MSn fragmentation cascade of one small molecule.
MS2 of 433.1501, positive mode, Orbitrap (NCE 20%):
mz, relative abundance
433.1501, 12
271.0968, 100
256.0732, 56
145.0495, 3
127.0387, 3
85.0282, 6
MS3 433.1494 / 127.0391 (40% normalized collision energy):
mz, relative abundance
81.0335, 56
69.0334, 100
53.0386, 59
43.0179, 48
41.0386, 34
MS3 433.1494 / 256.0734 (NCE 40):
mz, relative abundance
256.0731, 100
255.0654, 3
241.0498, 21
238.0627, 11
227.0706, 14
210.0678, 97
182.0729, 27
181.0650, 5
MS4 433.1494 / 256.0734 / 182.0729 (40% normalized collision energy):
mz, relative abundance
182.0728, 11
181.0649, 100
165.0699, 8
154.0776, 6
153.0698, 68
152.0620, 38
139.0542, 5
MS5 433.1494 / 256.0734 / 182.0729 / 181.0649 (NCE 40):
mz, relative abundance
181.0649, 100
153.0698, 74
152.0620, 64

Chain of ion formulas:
C22H25O9+, minus C16H18O6 gives C6H7O3+
C22H25O9+, minus C7H13O5 gives C15H12O4+, minus C2H2O3 gives C13H10O+, minus H gives C13H9O+
1. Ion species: [M+H]+
2. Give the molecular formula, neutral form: C22H24O9
3. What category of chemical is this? Benzenoids > Anthracenes
4. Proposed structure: COc1c(O)ccc2c1C(=O)c1c(O)cc(C)cc1C2C1OC(CO)C(O)C(O)C1O
5. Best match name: Homonataloin B
